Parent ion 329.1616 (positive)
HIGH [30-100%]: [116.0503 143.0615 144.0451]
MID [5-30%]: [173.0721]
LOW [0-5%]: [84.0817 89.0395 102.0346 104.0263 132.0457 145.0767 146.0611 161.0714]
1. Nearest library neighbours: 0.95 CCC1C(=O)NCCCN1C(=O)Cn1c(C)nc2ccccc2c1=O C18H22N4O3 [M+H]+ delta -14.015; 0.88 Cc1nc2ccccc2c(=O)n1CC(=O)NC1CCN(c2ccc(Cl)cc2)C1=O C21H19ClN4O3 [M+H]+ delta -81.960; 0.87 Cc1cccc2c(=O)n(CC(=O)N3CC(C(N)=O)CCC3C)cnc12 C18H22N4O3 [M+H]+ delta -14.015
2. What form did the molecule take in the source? [M+H]+
3. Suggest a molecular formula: C17H20N4O3
4. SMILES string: c12ccccc1c(=O)n(CC(=O)N1CCCNC(=O)C1C)c(C)n2
5. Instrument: Bruker timsTOF Pro 2
6. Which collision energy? 60 eV
7. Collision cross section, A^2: 176.3
